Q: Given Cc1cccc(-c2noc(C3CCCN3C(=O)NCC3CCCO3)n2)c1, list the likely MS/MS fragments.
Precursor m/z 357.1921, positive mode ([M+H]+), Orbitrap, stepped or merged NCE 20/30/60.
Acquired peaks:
strong (>30%): 70.0649 [C4H8N+]
medium (5-30%): 159.0552 [C9H7N2O+] 230.1288 [C13H16N3O+] 357.1913 [C19H25N4O3+]
weak (<5%): 197.1283 [C10H17N2O2+]
